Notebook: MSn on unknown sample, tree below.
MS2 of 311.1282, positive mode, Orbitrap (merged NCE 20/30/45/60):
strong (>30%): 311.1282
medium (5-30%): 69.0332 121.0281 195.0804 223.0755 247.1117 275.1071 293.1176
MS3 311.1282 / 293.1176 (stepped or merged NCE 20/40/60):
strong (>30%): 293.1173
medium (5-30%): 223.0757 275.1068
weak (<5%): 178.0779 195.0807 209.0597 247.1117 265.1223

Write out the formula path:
C19H19O4+, minus H2O gives C19H17O3+
{"adduct": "[M+H-H2O]+", "formula": "C19H20O5", "class": "Benzenoids / Tetralins", "name": "Panglimycin C", "smiles": "CC1CC(=O)C2=C(CCC3(O)C2C(=O)c2cccc(O)c2C3O)C1"}
